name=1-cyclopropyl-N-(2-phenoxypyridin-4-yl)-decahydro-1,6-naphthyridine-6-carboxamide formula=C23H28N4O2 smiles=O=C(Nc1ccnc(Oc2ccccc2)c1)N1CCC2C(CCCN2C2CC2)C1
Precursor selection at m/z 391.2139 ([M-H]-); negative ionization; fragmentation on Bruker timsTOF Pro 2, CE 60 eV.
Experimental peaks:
92.0499 3 C6H6N-
93.0331 16 C6H5O-
117.0339 7
118.0649 10 C8H8N-
120.0444 4 C7H6NO-
134.0115 39 C6H2N2O2-
135.0201 39 C6H3N2O2-
142.0664 40 C10H8N-
144.0459 100
185.0727 57 C11H9N2O-
211.0497 57 C12H7N2O2-
219.1238 5
363.1771 6
